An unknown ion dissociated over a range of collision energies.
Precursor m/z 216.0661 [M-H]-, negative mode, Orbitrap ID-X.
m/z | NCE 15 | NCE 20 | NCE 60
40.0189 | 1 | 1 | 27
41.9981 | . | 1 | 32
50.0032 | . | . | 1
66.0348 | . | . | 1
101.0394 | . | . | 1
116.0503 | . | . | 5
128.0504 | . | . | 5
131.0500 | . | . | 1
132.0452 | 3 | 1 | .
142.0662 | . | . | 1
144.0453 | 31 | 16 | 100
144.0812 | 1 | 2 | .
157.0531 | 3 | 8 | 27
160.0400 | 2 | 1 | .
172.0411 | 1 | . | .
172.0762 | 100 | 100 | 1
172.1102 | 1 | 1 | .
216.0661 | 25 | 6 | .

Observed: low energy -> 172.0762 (C11H10NO-) base peak; high energy -> 144.0453 (C9H6NO-) base peak.
Major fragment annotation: 172.0762 C11H10NO-, 157.0531 C10H7NO-, 144.0453 C9H6NO-, 41.9981 CNO-
Identify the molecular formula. C12H11NO3
What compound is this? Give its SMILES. CC(C(=O)O)n1ccc2ccccc2c1=O
